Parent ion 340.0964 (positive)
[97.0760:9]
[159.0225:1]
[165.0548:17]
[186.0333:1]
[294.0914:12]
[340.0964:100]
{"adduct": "[M+H]+", "formula": "C14H17N3O5S", "fragments": "294.0914 C13H16N3O3S+, 165.0548 C9H9O3+, 97.0760 C5H9N2+", "smiles": "Cc1cnn(C)c1S(=O)(=O)NCc1cccc(OCC(=O)O)c1", "instrument": "Orbitrap ID-X", "collision_energy": "NCE 15"}
